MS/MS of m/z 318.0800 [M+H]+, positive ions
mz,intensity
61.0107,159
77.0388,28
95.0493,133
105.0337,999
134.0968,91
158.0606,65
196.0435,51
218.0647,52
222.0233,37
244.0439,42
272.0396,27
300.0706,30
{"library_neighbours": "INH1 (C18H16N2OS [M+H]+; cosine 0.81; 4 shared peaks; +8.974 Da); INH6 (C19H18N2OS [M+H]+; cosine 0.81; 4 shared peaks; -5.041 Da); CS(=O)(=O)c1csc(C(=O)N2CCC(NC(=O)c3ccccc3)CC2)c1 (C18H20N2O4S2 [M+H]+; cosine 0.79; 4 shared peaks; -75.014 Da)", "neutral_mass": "317.0722", "formula": "C16H15NO4S", "fragments": "158.0606 C10H8NO+; 105.0337 C7H5O+; 61.0107 C2H5S+", "diagnostic_ions": "105.0337 = benzoyl; 77.0388 = phenyl", "smiles": "O=C(O)CC1CC(C(=O)c2ccccc2)=C2SCCN2C1=O", "name": "(8-benzoyl-5-oxo-2,3,6,7-tetrahydro-5H-[1,3]thiazolo[3,2-a]pyridin-6-yl)acetic acid", "instrument": "Orbitrap ID-X", "collision_energy": "NCE 60%"}
